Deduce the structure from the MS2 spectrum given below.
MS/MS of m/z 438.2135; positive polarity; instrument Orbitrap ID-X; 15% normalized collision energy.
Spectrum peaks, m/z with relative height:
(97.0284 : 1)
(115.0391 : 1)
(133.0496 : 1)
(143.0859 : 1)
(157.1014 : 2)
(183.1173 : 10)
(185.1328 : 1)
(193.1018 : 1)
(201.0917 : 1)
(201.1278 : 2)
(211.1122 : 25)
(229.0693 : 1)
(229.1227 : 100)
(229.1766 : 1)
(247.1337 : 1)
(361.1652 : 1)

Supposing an [M+NH4]+ ion, M works out to 438.2135 - 18.0338 = 420.1797 Da.
Q: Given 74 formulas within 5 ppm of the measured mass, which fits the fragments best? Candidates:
C17H25N8O3P +2.3 ppm, 99%
C20H25FN4O5 -2.9 ppm, 99%
C22H28O8 +3.0 ppm, 98%
Candidate C22H28O8 preferred (+3.0 ppm, RDBE 9); candidates such as C17H25N8O3P achieve the same coverage only with more heteroatom kinds.
My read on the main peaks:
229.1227 C15H17O2+, loss of C7H15NO6
211.1122 C15H15O+, loss of C7H17NO7
183.1173 C14H15+, loss of C8H17NO8
Fragment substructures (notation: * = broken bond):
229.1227 *C1CC=C(C)CC(*)C2C(=C)C(=O)OC2C=C1C
The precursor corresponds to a C22H28O8 species with structure O(C(C)=O)C1CC=C(C)CC(OC(=O)C(=CCO)CO)C2C(=C)C(=O)OC2C=C1C.
Biosynthesis-based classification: Terpenoids > Sesquiterpenoids
